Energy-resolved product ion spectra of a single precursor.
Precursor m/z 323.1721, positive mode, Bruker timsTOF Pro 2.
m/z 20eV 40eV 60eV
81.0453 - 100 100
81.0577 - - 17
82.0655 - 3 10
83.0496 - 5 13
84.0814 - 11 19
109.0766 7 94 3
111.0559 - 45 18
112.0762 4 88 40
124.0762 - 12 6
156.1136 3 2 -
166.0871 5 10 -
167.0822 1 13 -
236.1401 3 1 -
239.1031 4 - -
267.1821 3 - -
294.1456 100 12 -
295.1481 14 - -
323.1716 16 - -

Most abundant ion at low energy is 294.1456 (C14H20N3O4+); at high energy it is 81.0453 (C4H5N2+).
Ionized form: [M+H]+
Write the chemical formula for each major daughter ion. 294.1456 C14H20N3O4+, 167.0822 C8H11N2O2+, 166.0871 C9H12NO2+, 124.0762 C7H10NO+, 112.0762 C6H10NO+, 111.0559 C5H7N2O+, 109.0766 C6H9N2+, 84.0814 C5H10N+
Neutral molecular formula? C15H22N4O4
Predicted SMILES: o1nc(CC)nc1COC1CN(C(=O)C2(C)CCC(=O)NC2)C1
